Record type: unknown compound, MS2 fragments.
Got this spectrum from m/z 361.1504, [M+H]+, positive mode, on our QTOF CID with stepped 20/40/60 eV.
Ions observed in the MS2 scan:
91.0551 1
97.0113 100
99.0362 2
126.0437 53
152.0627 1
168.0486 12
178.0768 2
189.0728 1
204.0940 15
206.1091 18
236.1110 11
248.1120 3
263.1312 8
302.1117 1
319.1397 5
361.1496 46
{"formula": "C18H21FN4OS", "smiles": "CC(=O)N(Cc1ccsc1)C1CC12CCN(c1ncc(F)cn1)CC2"}
